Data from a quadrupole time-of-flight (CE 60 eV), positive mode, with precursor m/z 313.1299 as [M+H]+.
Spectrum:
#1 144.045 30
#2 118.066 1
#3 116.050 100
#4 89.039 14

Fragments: 144.045 C9H6NO+, 116.050 C8H6N+
Formula: C16H16N4O3
Rdbe: 11
Smiles: O=C(NC1COCC1Oc1cn[nH]c1)c1ccc2cc[nH]c2c1
